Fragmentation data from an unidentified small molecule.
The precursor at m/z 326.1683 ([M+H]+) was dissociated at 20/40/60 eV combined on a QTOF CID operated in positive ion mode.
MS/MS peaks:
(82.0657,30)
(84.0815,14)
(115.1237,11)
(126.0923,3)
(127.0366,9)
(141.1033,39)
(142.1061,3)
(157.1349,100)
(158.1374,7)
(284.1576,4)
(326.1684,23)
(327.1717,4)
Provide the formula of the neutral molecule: C16H21F2N3O2. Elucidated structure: CC(=O)N1CCC(CN(C)C(=O)NCc2cc(F)ccc2F)C1.
